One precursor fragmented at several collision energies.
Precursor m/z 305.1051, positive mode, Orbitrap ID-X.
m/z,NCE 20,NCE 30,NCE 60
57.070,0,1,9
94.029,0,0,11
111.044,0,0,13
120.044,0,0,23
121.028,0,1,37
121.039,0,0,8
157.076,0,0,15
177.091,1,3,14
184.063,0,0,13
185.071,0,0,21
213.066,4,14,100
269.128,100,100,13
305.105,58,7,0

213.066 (C12H9N2O2+) becomes the base peak at high energy, while 269.128 (C16H17N2O2+) holds that role at low energy.
What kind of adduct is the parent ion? [M+H]+. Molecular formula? C16H17ClN2O2. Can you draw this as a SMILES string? CCCCOc1cccc(C(=O)Nc2cccnc2Cl)c1.
